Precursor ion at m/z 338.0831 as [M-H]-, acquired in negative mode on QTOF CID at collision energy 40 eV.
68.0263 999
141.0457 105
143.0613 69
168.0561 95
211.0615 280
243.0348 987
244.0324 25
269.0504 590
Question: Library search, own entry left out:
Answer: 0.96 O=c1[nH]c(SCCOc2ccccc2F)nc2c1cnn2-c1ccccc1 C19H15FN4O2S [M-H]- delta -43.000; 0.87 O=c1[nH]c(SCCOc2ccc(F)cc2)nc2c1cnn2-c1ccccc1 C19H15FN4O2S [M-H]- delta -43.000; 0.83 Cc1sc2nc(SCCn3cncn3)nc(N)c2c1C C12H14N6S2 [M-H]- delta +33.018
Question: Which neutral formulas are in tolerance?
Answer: C15H13N7OS (+0.4 ppm), C11H15F6NO4 (-0.4 ppm), C14H15ClFN5O2 (+1.6 ppm), C20H15F2NS (+3.1 ppm), C11H18F5NO3S (-7.0 ppm); 83 CHNOPSFCl formulas within 10 ppm
Question: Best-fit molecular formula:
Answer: C15H13N7OS
Question: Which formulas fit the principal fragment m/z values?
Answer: 269.0504 C13H9N4OS-, 243.0348 C11H7N4OS-, 68.0263 C2H2N3-
Question: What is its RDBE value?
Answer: 13
Question: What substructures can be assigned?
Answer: thioether, benzene ring, pyrazole, pyrimidine
Question: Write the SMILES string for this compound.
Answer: O=c1[nH]c(SCCn2cncn2)nc2c1cnn2-c1ccccc1
